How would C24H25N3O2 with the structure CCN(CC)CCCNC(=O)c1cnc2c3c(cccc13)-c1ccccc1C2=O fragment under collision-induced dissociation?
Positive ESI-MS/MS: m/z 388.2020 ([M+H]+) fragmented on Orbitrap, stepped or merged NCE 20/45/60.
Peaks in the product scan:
55.0541 7
56.0493 3
58.0649 3
81.0696 3
86.0961 10
97.0758 2
112.1119 15
123.0549 2
220.0757 5
230.0601 78
231.0675 2
232.0759 4
248.0705 8
258.0548 100
287.0816 3
315.1130 23
318.2060 10
388.2036 26
